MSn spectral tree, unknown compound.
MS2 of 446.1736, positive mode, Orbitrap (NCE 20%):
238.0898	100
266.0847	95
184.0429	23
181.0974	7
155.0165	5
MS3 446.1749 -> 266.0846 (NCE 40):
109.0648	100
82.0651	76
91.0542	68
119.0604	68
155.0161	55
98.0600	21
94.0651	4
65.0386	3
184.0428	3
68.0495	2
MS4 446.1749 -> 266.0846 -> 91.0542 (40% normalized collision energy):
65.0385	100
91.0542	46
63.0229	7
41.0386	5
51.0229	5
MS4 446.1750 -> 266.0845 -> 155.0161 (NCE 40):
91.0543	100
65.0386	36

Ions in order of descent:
C22H28N3O5S+ -(C9H12N2O2)-> C13H16NO3S+ -(C6H9NO3S)-> C7H7+
C22H28N3O5S+ -(C9H12N2O2)-> C13H16NO3S+ -(C6H9NO)-> C7H7O2S+
ADDUCT	[M+H]+
FORMULA	C22H27N3O5S
SMILES	c1cc(NC(=O)C2CCN(S(=O)(=O)c3ccc(C)cc3)CC2)ccc1NC(=O)OCC
